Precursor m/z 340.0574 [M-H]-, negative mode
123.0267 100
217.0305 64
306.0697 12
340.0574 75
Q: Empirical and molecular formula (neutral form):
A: C17H15N3OS2
Q: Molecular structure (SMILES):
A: Cc1ccc(SCc2nnc(NC(=O)c3ccccc3)s2)cc1
Q: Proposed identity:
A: N-(5-{[(4-methylphenyl)sulfanyl]methyl}-1,3,4-thiadiazol-2-yl)benzamide
Q: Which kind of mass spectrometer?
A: Orbitrap ID-X
Q: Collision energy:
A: NCE 20%
